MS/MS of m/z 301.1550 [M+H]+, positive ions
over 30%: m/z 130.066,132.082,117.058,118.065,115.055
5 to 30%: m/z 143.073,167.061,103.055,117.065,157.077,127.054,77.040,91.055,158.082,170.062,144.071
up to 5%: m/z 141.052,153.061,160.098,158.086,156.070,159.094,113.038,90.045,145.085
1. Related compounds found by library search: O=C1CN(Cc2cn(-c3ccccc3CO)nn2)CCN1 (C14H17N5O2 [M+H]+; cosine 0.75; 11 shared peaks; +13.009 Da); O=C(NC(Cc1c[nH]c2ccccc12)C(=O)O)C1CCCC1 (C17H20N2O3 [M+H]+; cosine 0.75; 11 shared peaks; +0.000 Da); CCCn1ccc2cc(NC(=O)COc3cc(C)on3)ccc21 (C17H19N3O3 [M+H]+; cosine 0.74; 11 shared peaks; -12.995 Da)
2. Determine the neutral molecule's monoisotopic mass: 300.1474
3. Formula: C17H20N2O3
4. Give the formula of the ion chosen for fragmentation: C17H21N2O3+
5. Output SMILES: c1cccc2c(CC(NC(=O)C(C)C3CC3)C(=O)O)c[nH]c12
6. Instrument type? Bruker timsTOF Pro 2
7. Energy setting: 60 eV
8. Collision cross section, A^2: 235.3
